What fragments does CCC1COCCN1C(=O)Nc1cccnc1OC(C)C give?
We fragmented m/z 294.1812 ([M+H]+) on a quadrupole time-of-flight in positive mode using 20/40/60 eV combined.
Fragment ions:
Peak|Peak m/z|height|annotation
1|137.0353|1.00|C6H5N2O2+
2|116.1077|0.67|C6H14NO+
3|119.0246|0.15|C6H3N2O+
4|91.0296|0.11|C5H3N2+
5|109.0403|0.07|C5H5N2O+
6|81.0456|0.07|C4H5N2+
7|142.0870|0.04|C7H12NO2+
8|70.0297|0.04|C3H4NO+
Collision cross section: 172.5
